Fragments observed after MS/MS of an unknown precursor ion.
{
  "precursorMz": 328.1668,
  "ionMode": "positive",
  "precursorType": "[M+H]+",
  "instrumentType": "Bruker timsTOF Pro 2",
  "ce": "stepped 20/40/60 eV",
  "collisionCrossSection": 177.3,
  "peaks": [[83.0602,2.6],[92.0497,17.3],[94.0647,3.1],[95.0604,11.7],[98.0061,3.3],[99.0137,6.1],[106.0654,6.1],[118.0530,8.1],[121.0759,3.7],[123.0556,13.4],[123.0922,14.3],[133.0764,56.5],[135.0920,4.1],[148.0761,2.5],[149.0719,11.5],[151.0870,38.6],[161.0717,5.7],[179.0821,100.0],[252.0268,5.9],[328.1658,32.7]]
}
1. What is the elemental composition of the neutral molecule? C18H21N3O3
2. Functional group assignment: amide; methoxy; benzene ring; pyrazole
3. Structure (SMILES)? COc1ccc2c(c1)CCN2C(=O)c1cn(C)nc1C1CCOC1
